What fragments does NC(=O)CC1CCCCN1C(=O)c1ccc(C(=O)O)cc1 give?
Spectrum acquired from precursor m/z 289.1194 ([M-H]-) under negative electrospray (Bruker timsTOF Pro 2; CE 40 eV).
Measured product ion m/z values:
77.0394 ... 42 | 102.0350 ... 12
120.0434 ... 18 | 121.0551 ... 11
122.0620 ... 28 | 124.0769 ... 16
134.0579 ... 10 | 144.0458 ... 13
167.0816 ... 16 | 184.0759 ... 11
202.1241 ... 100 | 245.1285 ... 4
